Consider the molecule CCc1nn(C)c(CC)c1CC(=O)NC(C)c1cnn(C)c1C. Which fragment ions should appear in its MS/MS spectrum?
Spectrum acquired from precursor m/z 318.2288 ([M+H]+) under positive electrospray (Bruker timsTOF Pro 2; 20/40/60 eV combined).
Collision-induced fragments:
strong (>30%): 318.229 [C17H28N5O+] 151.124 [C9H15N2+] 123.093 [C7H11N2+] 196.145 [C10H18N3O+]
weak (<5%): 222.161 [C12H20N3O+] 136.100 [C8H12N2+] 137.108 [C8H13N2+] 179.119 [C10H15N2O+] 135.092 [C8H11N2+]
CCS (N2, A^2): 184.0
